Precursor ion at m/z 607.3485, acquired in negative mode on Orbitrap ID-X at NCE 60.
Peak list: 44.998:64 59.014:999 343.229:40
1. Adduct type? [M+HCOO]-
2. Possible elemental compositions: C32H50O8 (-0.5 ppm), C23H49F3N6O4S (+2.6 ppm), C30H49F3O6 (+3.9 ppm); 92 CHNOPSFCl formulas within 5 ppm
3. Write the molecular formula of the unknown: C32H50O8
4. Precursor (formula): C33H51O10-
5. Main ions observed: 343.229 C22H31O3-, 59.014 C2H3O2-, 44.998 CHO2-
6. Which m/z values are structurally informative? 59.014 = acetate or sugar cross-ring ion
7. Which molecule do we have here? Cucurbitacin IIa
8. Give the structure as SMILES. CC(=O)OC(C)(C)CCC(=O)C(C)(O)C1C(O)CC2(C)C3CC=C4C(CC(O)C(O)C4(C)C)C3(C)C(=O)CC12C
9. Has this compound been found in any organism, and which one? Hemsleya pengxianensis, Hemsleya graciliflora and 1 more
